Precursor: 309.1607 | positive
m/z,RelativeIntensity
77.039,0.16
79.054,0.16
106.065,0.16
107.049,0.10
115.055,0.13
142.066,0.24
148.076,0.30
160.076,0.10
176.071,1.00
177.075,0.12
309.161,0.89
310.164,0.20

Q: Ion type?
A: [M+H]+
Q: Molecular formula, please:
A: C19H20N2O2
Q: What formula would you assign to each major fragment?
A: 176.071 C10H10NO2+, 148.076 C9H10NO+, 142.066 C10H8N+, 79.054 C6H7+, 77.039 C6H5+
Q: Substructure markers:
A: 77.039 = phenyl
Q: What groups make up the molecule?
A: amide, benzene ring
Q: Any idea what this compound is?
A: N-[2-methyl-5-(1,2,3,4-tetrahydroisoquinoline-2-carbonyl)phenyl]acetamide
Q: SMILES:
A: C(=O)(c1ccc(C)c(NC(C)=O)c1)N1CCc2ccccc2C1
Q: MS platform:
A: Bruker timsTOF Pro 2
Q: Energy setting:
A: stepped 20/40/60 eV
Q: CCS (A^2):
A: 176.3
